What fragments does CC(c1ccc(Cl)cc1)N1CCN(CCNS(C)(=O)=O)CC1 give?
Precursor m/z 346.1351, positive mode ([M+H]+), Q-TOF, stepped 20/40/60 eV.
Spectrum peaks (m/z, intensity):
+++ over 30% at m/z 103.054 [C8H7+] 139.031 [C8H8Cl+] 208.112 346.135 [C15H25ClN3O2S+].
++ 5 to 30% at m/z 77.038 [C6H5+] 113.107 [C6H13N2+].
+ up to 5% at m/z 84.068 [C4H8N2+] 84.081 [C5H10N+] 87.091 [C4H11N2+] 99.091 [C5H11N2+] 102.046 [C8H6+] 122.027 [C3H8NO2S+] 165.070 206.096.
Ion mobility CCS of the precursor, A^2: 174.8
